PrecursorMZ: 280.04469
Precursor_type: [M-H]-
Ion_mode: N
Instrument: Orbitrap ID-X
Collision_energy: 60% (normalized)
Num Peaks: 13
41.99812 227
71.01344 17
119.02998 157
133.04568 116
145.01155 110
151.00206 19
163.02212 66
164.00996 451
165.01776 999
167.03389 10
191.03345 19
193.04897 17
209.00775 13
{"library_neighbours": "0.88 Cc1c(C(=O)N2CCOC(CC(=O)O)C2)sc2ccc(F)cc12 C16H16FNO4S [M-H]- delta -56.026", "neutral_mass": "281.0522", "candidate_formulas": "C13H12FNO3S (-0.8 ppm), C16H11NO2S (+3.3 ppm), C8H15F4NOS2 (-4.1 ppm), C6H15ClF2N3O3P (+4.3 ppm); 19 CHNOPSFCl formulas within 5 ppm", "formula": "C13H12FNO3S", "groups": "carboxylic acid; amide; benzene ring; thiophene; aryl fluoride", "smiles": "Cc1c(C(=O)NC(C)C(=O)O)sc2ccc(F)cc12"}
